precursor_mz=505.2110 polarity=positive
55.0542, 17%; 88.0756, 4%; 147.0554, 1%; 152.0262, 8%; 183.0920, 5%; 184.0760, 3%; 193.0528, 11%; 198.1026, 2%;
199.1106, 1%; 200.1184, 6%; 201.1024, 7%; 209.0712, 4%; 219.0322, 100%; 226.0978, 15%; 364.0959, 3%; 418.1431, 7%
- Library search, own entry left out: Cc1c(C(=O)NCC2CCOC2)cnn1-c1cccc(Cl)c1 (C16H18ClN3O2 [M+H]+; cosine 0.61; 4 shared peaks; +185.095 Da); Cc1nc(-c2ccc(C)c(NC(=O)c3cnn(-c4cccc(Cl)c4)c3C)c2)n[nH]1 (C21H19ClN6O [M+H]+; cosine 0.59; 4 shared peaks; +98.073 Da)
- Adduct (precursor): [M+H]+
- Formula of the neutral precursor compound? C27H29ClN6O2
- Neutral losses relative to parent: C4H9NO (morpholine) to 418.1431
- Any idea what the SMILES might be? C(=O)(Nc1ccc(N2CCC(N3CCOCC3)CC2)c(C#N)c1)c1cnn(-c2ccc(Cl)cc2)c1C
- Instrument: Orbitrap ID-X
- Which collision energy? NCE 60%
